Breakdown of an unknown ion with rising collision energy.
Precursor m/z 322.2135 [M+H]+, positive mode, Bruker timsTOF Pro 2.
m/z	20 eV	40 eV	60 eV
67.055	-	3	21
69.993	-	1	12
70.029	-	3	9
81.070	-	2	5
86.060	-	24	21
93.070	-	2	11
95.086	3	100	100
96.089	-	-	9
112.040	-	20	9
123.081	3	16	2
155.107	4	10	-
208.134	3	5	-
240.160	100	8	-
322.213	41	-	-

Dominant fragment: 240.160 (C13H22NO3+) at low energy, 95.086 (C7H11+) at high energy.
Propose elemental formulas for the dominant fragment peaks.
240.160 C13H22NO3+, 123.081 C8H11O+, 112.040 C5H6NO2+, 95.086 C7H11+, 93.070 C7H9+, 86.060 C4H8NO+, 67.055 C5H7+
Which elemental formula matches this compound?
C17H27N3O3
Can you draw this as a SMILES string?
COC(=O)C1CCCCCC1NC(=O)CCCn1ccnc1C
